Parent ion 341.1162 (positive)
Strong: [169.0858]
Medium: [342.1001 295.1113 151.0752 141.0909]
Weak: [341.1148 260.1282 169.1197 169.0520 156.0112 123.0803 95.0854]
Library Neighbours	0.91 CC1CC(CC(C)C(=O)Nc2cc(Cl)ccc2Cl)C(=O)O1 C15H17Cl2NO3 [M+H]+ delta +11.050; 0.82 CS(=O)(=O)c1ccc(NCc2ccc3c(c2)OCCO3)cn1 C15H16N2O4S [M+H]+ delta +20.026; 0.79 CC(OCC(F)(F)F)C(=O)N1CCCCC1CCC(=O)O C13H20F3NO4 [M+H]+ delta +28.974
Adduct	[M+H]+
Candidate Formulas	C18H17ClN4O (-0.5 ppm), C15H20N2O5S (-1.1 ppm), C10H21ClN6O3S (+1.4 ppm), C15H17F5O3 (-2.5 ppm), C14H18FN4O3P (-3.3 ppm); 40 CHNOPSFCl formulas within 5 ppm
Formula	C15H20N2O5S
Smiles	S(N)(=O)(=O)c1ccc(NC(=O)CCC2CC(C)(C)OC2=O)cc1
Instrument	Orbitrap ID-X
Collision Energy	NCE 20
